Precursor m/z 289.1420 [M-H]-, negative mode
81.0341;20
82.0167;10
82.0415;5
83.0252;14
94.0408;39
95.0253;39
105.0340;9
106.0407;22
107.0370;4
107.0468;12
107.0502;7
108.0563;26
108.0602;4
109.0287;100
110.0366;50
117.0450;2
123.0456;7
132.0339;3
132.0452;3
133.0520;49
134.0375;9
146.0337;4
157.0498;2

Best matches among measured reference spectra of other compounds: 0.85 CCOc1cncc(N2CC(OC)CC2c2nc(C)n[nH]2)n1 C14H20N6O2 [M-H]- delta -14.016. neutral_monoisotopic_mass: 290.1491. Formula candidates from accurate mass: C13H18N6O2 (+0.5 ppm), C10H22ClF3N4 (+2.6 ppm), C10H19FN6O3 (-3.4 ppm); 23 CHNOPSFCl formulas within 10 ppm. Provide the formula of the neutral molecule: C13H18N6O2. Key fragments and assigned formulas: 134.0375 C6H4N3O-; 133.0520 C6H5N4-; 110.0366 C4H4N3O-; 108.0563 C5H6N3-; 106.0407 C5H4N3-; 95.0253 C4H3N2O-; 94.0408 C4H4N3-; 81.0341 C5H5O-. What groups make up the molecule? methoxy, pyrrolidine. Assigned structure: CCOc1cncc(N2CC(OC)CC2c2ncn[nH]2)n1. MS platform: Bruker timsTOF Pro 2. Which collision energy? 60 eV. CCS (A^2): 171.7.
